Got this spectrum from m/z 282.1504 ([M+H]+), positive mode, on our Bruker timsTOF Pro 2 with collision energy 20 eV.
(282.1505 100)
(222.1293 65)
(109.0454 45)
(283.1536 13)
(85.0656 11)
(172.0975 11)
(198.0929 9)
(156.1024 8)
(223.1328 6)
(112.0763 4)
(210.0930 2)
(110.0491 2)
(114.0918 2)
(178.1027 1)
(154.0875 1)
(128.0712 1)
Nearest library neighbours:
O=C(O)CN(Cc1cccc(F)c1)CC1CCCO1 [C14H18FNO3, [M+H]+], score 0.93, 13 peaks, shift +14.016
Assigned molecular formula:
C15H20FNO3
Exercise: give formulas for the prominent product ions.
222.1293 C13H17FNO+, 109.0454 C7H6F+, 85.0656 C5H9O+
Can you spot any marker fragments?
109.0454 = fluorobenzyl
Groups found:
ester; methoxy; tertiary amine; benzene ring; aryl fluoride
Annotation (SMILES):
COC(=O)CN(Cc1cccc(F)c1)CC1CCCO1
